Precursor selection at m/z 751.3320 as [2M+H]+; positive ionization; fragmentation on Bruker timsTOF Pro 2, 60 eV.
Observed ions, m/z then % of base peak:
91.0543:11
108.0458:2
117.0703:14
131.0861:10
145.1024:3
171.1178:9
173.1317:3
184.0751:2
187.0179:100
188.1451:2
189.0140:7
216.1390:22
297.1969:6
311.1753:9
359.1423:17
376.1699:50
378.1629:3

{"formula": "C19H25N3O3S", "diagnostic_ions": "91.0543 = benzyl/tropylium", "rdbe": "9", "smiles": "Cn1cc(S(N)(=O)=O)cc1C(=O)N1CCC(CCc2ccccc2)CC1", "name": "1-methyl-5-[4-(2-phenylethyl)piperidine-1-carbonyl]-1H-pyrrole-3-sulfonamide"}
